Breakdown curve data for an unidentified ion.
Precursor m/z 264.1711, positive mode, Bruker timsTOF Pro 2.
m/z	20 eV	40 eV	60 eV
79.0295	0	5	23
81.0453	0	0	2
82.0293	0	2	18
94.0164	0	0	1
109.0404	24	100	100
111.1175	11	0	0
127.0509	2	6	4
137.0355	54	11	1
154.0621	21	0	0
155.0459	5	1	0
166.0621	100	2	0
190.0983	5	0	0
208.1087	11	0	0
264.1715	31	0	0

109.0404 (C5H5N2O+) becomes the base peak at high energy, while 166.0621 (C7H8N3O2+) holds that role at low energy.
{"adduct": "[M+H]+", "fragments": "208.1087 C10H14N3O2+; 166.0621 C7H8N3O2+; 154.0621 C6H8N3O2+; 137.0355 C6H5N2O2+; 111.1175 C8H15+; 109.0404 C5H5N2O+; 79.0295 C4H3N2+", "formula": "C14H21N3O2", "smiles": "COc1cncc(C(=O)N2CC(C)(C)C2C(C)C)n1"}
